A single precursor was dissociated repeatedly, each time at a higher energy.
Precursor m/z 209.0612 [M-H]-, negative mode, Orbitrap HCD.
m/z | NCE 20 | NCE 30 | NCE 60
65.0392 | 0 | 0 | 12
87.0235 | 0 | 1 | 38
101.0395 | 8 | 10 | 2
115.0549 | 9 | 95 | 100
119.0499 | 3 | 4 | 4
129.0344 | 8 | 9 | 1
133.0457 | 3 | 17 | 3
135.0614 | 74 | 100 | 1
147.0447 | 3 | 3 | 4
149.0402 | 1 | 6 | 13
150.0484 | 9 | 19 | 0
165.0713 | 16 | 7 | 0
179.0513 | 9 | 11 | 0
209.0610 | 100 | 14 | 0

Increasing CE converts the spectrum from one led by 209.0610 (C11H10FO3-) to one led by 115.0549 (C9H7-).
{"fragments": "179.0513 C10H8FO2-; 165.0713 C10H10FO-; 150.0484 C9H7FO-; 149.0402 C9H6FO-; 135.0614 C9H8F-; 133.0457 C9H6F-; 115.0549 C9H7-; 87.0235 C7H3-", "formula": "C11H11FO3", "smiles": "COc1cc(C2CC2C(=O)O)ccc1F"}
